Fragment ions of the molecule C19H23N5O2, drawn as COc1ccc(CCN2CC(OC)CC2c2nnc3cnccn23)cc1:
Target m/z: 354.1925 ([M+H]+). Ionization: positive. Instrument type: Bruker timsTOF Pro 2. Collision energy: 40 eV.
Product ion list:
135.0812   100 C9H11O+
234.1494   16 C14H20NO2+
105.0707   9 C8H9+
202.1232   4 C13H16NO+
120.0570   2
